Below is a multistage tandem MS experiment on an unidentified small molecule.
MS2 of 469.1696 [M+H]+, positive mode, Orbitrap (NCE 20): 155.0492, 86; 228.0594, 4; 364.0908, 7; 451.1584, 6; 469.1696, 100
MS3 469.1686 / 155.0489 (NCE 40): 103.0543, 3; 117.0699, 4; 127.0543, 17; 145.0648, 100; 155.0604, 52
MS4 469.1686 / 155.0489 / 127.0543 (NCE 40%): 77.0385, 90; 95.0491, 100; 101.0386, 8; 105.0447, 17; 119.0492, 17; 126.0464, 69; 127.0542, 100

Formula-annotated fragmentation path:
C27H25N4O2S+, minus C16H18N4OS gives C11H7O+, minus CO gives C10H7+
- Formula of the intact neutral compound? C27H24N4O2S
- Which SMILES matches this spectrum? c12nc(-c3ccccc3NC(=O)c3ccc4ccccc4c3)cn1c(CN1CCC(O)C1)cs2
